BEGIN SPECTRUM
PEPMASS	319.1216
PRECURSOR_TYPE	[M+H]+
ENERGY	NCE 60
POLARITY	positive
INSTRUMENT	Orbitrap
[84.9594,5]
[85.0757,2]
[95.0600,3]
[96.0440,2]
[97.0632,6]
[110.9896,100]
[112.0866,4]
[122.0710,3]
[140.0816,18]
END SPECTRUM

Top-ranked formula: C15H18N4O2S. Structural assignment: CN(C)c1cncc(OC2CCN(C(=O)c3cccs3)C2)n1.
